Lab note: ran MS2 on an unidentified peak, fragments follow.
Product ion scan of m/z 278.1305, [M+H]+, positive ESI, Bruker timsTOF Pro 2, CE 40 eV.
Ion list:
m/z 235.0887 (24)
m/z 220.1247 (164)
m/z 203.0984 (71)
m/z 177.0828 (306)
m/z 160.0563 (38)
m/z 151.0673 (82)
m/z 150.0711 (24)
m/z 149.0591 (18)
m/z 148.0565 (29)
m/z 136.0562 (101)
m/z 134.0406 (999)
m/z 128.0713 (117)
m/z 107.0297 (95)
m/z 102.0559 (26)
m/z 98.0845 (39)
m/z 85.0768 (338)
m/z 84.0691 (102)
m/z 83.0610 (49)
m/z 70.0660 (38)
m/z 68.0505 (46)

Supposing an [M+H]+ ion, M works out to 278.1305 - 1.0073 = 277.1232 Da.
Of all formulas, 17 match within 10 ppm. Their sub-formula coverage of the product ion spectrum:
C14H16FN3O2 +2.1 ppm, 91%
C17H15N3O +6.2 ppm, 23%
C7H13F2N9O +7.6 ppm, 86%
C9H19N5O3S +8.5 ppm, 86%
Fragment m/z 128.0713 (C6H10NO2+) is derivable from C14H16FN3O2 only; C7H13F2N9O lacks the atoms for it.
The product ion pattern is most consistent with C14H16FN3O2 (mass error +2.1 ppm, RDBE 8).
Assign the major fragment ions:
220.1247 C12H15FN3+, loss of C2H2O2
177.0828 C10H10FN2+, loss of C4H7NO2
151.0673 C8H8FN2+, loss of C6H9NO2
136.0562 C8H7FN+, loss of C6H10N2O2
134.0406 C8H5FN+, loss of C6H12N2O2
128.0713 C6H10NO2+, loss of C8H7FN2
107.0297 C7H4F+, loss of C7H13N3O2
85.0768 C4H9N2+, loss of C10H8FNO2
84.0691 C4H8N2+, loss of C10H9FNO2
Final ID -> N#Cc1ccc(F)cc1CN1CCN(C(=O)CO)CC1 | C14H16FN3O2
